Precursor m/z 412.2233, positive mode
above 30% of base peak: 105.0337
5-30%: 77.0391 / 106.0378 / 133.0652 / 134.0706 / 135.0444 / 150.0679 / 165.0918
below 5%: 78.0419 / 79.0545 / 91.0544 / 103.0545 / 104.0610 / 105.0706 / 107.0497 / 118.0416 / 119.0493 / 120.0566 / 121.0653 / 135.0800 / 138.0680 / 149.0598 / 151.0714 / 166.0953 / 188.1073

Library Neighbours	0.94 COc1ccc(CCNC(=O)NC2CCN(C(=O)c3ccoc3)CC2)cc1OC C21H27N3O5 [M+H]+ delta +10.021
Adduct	[M+H]+
Formula	C23H29N3O4
Precursor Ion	C23H30N3O4+
Groups	amide, methoxy, urea, benzene ring, piperidine
Smiles	COc1ccc(CCNC(=O)NC2CCN(C(=O)c3ccccc3)CC2)cc1OC
Instrument	Bruker timsTOF Pro 2
Collision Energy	60 eV
Ccs	189.4
